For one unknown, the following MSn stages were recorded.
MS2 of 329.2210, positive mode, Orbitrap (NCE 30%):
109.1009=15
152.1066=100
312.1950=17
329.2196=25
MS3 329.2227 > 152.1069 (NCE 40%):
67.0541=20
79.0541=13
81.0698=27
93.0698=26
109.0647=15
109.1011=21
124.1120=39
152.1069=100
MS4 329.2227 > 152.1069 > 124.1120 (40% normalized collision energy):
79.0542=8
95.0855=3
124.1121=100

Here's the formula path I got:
C20H29N2O2+ -(C11H15NO)-> C9H14NO+ -(CO)-> C8H14N+
1. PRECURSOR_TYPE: [M+H]+
2. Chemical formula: C20H28N2O2
3. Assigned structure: O=C(CC1CC2CCC(C1)N2)Nc1ccc(OC2CCCC2)cc1
